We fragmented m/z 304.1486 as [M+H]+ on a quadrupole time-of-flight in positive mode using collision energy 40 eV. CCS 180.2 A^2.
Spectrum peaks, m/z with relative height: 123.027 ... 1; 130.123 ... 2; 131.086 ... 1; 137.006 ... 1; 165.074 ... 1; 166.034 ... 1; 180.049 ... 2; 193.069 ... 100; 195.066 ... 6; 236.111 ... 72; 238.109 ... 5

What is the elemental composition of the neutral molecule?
C16H21N3OS
In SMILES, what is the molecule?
CCC1CCc2sc(C(=O)NCCn3ccnc3)cc2C1
